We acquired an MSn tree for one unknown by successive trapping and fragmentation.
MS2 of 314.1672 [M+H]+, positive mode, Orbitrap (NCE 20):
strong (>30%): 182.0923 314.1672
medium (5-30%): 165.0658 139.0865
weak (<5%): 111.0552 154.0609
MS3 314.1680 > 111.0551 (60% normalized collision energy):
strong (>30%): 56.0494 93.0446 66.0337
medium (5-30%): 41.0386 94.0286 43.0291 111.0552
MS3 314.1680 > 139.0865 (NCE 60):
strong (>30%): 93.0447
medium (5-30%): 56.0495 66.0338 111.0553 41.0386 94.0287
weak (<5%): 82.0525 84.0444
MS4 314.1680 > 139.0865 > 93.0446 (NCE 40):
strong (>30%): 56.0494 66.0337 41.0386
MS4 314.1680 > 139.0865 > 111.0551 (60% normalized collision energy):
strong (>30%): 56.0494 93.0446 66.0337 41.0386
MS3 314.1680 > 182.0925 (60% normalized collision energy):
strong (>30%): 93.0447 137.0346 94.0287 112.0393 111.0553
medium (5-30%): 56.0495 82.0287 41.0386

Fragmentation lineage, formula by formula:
C15H22F2N3O2+ -(C10H15F2NO)-> C5H7N2O+
C15H22F2N3O2+ -(C8H11F2NO)-> C7H11N2O+ -(C2H6O)-> C5H5N2+
C15H22F2N3O2+ -(C8H11F2NO)-> C7H11N2O+ -(C2H4)-> C5H7N2O+
C15H22F2N3O2+ -(C7H10F2)-> C8H12N3O2+
Which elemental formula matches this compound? C15H21F2N3O2. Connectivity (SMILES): CCOc1cccc(NC(=O)NC2(C)CCC(F)(F)CC2)n1.
